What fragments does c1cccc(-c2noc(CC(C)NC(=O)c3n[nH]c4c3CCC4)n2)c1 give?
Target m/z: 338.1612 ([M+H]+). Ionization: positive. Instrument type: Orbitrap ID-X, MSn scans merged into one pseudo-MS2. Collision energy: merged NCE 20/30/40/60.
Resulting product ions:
53.039:18 69.033:37[C4H5O+] 95.049:23 135.055:79[C7H7N2O+] 152.082:71[C7H10N3O+] 153.066:100 178.098:27[C9H12N3O+] 187.087:25[C11H11N2O+]
